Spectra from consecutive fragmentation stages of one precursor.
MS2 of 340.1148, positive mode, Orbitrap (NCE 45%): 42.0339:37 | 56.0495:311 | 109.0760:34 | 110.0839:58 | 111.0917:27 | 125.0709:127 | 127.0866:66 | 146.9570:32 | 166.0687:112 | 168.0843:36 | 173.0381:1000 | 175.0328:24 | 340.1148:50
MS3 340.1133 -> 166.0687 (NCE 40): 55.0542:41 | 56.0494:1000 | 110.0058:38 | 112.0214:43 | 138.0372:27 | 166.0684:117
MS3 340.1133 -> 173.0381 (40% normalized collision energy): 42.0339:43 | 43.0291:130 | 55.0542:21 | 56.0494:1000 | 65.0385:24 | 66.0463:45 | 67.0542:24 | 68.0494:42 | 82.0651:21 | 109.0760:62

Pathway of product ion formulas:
C15H22N3O2S2+ -(C6H10N2O2S)-> C9H12NS+
C15H22N3O2S2+ -(C9H13NS)-> C6H9N2O2S+
What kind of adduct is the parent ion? [M+H]+
What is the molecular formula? C15H21N3O2S2
Connectivity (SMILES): Cc1nn(C)c(C)c1S(=O)(=O)N1CCC(c2ccsc2)CC1
